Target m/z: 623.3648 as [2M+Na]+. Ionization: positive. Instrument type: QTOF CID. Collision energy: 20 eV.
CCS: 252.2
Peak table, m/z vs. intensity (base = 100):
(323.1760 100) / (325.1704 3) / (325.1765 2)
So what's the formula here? C15H28N2O2S. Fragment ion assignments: 323.1760 C15H28N2NaO2S+.
